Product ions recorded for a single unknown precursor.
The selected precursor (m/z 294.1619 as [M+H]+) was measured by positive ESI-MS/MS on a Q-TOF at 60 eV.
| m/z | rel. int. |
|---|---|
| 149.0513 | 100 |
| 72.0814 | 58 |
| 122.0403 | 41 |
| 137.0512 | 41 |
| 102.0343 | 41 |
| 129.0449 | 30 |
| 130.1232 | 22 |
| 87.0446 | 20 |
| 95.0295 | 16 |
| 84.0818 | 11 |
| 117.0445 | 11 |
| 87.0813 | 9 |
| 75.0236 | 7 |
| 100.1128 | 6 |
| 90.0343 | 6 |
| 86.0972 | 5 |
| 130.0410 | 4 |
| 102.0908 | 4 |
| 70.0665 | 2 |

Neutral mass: 293.1540. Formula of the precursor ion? C15H21FN3O2+. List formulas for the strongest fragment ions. 149.0513 C8H6FN2+, 137.0512 C7H6FN2+, 72.0814 C4H10N+. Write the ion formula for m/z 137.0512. C7H6FN2+. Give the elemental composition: C15H20FN3O2. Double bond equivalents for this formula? 7. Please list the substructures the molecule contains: ester, tertiary amine, benzene ring, imidazole, aryl fluoride. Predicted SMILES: CCOC(=O)C(C)(C)N(C)Cc1nc2c(F)cccc2[nH]1.
